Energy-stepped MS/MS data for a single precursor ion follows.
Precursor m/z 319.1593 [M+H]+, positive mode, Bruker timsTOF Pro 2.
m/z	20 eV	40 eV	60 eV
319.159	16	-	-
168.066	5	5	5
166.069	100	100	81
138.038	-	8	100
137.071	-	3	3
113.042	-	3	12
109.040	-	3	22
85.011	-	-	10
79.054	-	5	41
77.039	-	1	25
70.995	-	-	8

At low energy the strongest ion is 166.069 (C9H12NS+), but at high energy 138.038 (C7H8NS+) outgrows it.
1. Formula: C16H22N4OS
2. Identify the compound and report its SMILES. CCn1nc(C)cc1C(=O)NC(C)c1nc2c(s1)CCCC2
3. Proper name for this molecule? 1-ethyl-3-methyl-N-[1-(4,5,6,7-tetrahydro-1,3-benzothiazol-2-yl)ethyl]-1H-pyrazole-5-carboxamide
